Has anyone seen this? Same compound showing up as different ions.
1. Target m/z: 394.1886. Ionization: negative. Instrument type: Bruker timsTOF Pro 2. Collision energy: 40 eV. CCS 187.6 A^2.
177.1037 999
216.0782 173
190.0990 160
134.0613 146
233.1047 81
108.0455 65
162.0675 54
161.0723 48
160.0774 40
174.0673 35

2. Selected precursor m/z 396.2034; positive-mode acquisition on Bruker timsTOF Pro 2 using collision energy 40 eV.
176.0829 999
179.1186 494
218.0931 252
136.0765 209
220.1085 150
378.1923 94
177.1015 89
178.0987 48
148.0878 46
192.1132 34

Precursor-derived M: 395.1959 from 394.1886 as [M-H]-; 395.1961 from 396.2034 as [M+H]+.
Determine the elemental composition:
C21H25N5O3
Major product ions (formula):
from the [M-H]- precursor, 233.1047 C11H13N4O2-, 216.0782 C11H10N3O2-, 190.0990 C10H12N3O-, 177.1037 C10H13N2O-, 134.0613 C8H8NO-
Write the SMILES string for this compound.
Cc1nc2cc(O)nn2c(C)c1CCC(=O)N1CCN(c2ccccc2O)CC1
Give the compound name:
3-{2-hydroxy-5,7-dimethylpyrazolo[1,5-a]pyrimidin-6-yl}-1-[4-(2-hydroxyphenyl)piperazin-1-yl]propan-1-one
